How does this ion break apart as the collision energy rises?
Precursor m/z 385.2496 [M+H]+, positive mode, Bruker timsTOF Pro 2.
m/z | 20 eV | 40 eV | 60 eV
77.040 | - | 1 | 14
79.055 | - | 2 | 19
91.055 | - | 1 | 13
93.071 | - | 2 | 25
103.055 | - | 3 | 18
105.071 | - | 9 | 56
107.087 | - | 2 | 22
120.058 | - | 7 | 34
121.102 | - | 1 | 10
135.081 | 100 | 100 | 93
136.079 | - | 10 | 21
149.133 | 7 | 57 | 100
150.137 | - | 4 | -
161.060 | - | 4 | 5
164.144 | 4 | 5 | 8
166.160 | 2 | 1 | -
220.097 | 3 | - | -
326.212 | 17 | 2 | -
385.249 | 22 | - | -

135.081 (C9H11O+) dominates at low energy and 149.133 (C11H17+) at high energy.
1. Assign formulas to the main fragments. 326.212 C21H28NO2+; 149.133 C11H17+; 136.079 C8H10NO+; 135.081 C9H11O+; 121.102 C9H13+; 120.058 C8H8O+; 107.087 C8H11+; 105.071 C8H9+
2. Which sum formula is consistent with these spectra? C23H32N2O3
3. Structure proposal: COc1ccc(C(CC(=O)NCC23CC4CC(CC(C4)C2)C3)NC(C)=O)cc1
